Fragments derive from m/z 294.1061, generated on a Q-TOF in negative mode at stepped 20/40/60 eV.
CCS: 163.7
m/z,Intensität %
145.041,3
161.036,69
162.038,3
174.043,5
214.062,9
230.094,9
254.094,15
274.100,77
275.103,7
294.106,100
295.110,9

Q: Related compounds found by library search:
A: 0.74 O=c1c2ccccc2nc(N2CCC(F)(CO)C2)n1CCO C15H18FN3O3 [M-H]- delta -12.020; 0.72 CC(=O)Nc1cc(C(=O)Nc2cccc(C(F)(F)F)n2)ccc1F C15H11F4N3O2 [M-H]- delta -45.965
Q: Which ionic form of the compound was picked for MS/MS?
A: [M-H]-
Q: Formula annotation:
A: C14H15F2N3O2
Q: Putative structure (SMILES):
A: O=c1c2ccccc2nc(NC2CC(F)(F)C2)n1CCO
